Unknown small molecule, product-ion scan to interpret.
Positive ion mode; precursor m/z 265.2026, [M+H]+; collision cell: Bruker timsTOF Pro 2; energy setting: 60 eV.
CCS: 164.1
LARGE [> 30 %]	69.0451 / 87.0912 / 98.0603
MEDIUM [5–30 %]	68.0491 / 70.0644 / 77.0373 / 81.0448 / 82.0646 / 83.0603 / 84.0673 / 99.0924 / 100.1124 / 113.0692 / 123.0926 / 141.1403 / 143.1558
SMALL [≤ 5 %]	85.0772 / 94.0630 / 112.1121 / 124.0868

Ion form [M+H]+; neutral M computed as 265.2026 - 1.0073 = 264.1953.
My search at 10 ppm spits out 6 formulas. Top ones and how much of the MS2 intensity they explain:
C14H24N4O +1.2 ppm, 94%
C11H25FN4O2 -3.1 ppm, 36%
C12H29N2O2P -5.1 ppm, 35%
C13H29ClN2O -5.7 ppm, 23%
C7H21FN10 +7.0 ppm, 84%
The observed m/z 143.1558 matches C8H19N2+, which is contained in C14H24N4O and absent from C7H21FN10.
Assigned: C14H24N4O; ppm error +1.2; rings + double bonds 5.
Assigned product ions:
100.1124 C6H14N+, loss of C8H11N3O
99.0924 C5H11N2+, loss of C9H14N2O
98.0603 C5H8NO+, loss of C9H17N3
87.0912 C4H11N2+, loss of C10H14N2O
82.0646 C5H8N+, loss of C9H17N3O
81.0448 C4H5N2+, loss of C10H20N2O
69.0451 C3H5N2+, loss of C11H20N2O
Fragmentation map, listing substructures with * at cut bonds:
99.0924 *CN1CCN(*)CC1
87.0912 *N1CCN(*)CC1
81.0448 *Cn1cccn1
69.0451 *n1cccn1
The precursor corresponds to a C14H24N4O species with structure CC(C)CN1CCN(C(=O)CCn2cccn2)CC1.
